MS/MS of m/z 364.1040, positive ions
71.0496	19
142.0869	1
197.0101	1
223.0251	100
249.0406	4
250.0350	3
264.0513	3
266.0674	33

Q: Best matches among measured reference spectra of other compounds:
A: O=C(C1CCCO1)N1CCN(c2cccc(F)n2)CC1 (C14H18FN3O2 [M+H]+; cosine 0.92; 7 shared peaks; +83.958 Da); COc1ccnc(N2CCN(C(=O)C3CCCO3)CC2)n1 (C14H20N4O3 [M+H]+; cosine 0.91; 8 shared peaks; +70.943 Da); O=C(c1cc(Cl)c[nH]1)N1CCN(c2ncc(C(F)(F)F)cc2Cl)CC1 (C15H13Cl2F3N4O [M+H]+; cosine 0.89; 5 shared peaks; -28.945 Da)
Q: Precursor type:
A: [M+H]+
Q: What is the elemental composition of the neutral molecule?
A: C15H17ClF3N3O2
Q: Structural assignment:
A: O=C(C1CCCO1)N1CCN(c2ncc(C(F)(F)F)cc2Cl)CC1
Q: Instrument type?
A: Bruker timsTOF Pro 2
Q: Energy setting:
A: 40 eV
Q: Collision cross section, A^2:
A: 179.1
